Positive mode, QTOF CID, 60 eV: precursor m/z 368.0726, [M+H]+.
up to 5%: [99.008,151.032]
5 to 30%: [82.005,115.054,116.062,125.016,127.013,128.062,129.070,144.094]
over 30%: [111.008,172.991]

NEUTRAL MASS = 367.0645
FORMULA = C17H18ClNO4S
FRAGMENTS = 172.991 C6H5O4S+; 129.070 C10H9+; 125.016 C7H6Cl+
RDBE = 9
SMILES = CS(=O)(=O)c1ccc(C(=O)N2CCC(c3ccc(Cl)cc3)CC2)o1
